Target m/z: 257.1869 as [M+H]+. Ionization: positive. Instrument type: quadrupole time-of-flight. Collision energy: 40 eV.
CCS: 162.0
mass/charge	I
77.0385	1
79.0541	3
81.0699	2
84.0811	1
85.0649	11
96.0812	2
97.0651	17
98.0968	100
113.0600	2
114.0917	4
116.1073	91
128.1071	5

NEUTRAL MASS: 256.1787
FORMULA: C13H24N2O3
SMILES: CC1CN(C(=O)C2(CN)CCOCC2)CC(C)O1
NAME: 1-[4-(2,6-dimethylmorpholine-4-carbonyl)oxan-4-yl]methanamine
